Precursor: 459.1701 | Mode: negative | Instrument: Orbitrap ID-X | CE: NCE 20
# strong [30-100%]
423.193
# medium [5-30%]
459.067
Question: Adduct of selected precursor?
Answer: [M+Cl]-
Question: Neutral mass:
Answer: 424.2012
Question: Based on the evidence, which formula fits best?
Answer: C25H24N6O
Question: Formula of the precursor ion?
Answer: C25H24ClN6O-
Question: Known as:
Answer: meta-Hoechst
Question: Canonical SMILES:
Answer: CN1CCN(c2ccc3nc(-c4ccc5nc(-c6cccc(O)c6)[nH]c5c4)[nH]c3c2)CC1
